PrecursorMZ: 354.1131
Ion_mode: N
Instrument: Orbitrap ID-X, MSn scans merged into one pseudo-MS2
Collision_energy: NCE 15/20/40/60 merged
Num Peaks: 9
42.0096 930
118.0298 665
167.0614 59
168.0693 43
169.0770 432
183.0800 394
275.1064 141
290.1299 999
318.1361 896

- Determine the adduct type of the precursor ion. [M+Cl]-
- What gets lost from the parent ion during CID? ClH (hydrogen chloride) to 318.1361
- Write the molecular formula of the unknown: C18H17N5O
- Identify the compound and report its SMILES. COc1ccc(-n2nnnc2-c2c[nH]c3c(C)c(C)ccc23)cc1
- Which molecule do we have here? 3-[1-(4-methoxyphenyl)-1H-tetraazol-5-yl]-6,7-dimethyl-1H-indole
